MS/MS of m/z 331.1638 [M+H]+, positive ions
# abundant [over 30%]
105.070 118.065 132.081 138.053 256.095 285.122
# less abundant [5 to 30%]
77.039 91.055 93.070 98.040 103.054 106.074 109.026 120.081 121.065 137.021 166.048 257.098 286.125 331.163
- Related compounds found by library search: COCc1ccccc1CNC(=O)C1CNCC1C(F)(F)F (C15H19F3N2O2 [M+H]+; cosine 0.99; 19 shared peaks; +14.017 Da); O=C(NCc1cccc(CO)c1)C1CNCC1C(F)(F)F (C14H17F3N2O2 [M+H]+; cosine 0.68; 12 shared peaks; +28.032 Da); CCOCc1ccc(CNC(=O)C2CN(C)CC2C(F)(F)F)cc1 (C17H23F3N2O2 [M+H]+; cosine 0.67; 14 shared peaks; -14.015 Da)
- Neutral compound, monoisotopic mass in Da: 330.1555
- Assigned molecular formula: C16H21F3N2O2
- What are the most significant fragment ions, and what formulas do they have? 285.122 C14H16F3N2O+, 256.095 C13H13F3NO+, 166.048 C6H7F3NO+, 138.053 C5H7F3N+, 132.081 C9H10N+, 118.065 C8H8N+, 105.070 C8H9+, 93.070 C7H9+
- Notes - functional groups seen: amide, secondary amine, benzene ring, pyrrolidine, trifluoromethyl
- Best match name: (3S,4S)-N-{[2-(ethoxymethyl)phenyl]methyl}-4-(trifluoromethyl)pyrrolidine-3-carboxamide
- Candidate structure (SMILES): CCOCc1ccccc1CNC(=O)C1CNCC1C(F)(F)F
- Instrument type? Bruker timsTOF Pro 2
- CE: stepped 20/40/60 eV
- CCS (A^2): 173.0
